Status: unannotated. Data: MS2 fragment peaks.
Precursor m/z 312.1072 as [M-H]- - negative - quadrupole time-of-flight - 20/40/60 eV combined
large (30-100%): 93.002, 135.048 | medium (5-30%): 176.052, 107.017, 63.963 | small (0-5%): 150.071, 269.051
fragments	176.052 C10H7FNO-; 135.048 C5H11O2S-; 93.002 C2H5O2S-
formula	C15H20FNO3S
groups	amide; benzene ring; aryl fluoride
name	N-[2-(3-fluorophenyl)cyclopropyl]-2-(propane-2-sulfonyl)propanamide
smiles	CC(C)S(=O)(=O)C(C)C(=O)NC1CC1c1cccc(F)c1
